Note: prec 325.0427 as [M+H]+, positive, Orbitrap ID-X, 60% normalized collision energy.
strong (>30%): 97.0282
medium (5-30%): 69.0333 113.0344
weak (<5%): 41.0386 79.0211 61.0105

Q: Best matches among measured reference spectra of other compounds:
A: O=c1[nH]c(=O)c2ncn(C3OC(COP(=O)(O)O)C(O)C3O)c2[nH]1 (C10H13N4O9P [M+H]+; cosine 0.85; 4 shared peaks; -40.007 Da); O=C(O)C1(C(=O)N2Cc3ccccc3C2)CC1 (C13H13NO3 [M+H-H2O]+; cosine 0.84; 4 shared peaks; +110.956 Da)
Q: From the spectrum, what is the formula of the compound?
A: C9H13N2O9P
Q: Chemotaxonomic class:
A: Pyrimidine ribonucleotides
Q: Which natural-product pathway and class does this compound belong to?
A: Carbohydrates / Nucleosides / Pyrimidine nucleos(t)ides
Q: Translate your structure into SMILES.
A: O=c1ccn(C2OC(COP(=O)(O)O)C(O)C2O)c(=O)[nH]1
Q: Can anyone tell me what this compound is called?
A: Uridine 5'-monophosphate
Q: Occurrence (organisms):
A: Homo sapiens, Caenorhabditis elegans, Escherichia coli
